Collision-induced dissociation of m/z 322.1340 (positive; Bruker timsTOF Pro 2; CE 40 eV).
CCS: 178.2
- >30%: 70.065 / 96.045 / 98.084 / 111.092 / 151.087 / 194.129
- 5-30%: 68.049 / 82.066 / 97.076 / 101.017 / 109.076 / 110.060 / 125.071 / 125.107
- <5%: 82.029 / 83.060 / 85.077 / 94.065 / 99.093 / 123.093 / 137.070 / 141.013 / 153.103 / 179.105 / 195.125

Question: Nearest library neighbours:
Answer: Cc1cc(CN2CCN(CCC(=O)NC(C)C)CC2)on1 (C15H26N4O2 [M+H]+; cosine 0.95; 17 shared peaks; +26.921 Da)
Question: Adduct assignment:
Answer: [M+H]+
Question: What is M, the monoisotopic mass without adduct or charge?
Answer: 321.1259
Question: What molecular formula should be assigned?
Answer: C14H19N5O2S
Question: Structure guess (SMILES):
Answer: Cc1cc(CN2CCN(CC(=O)Nc3nccs3)CC2)on1
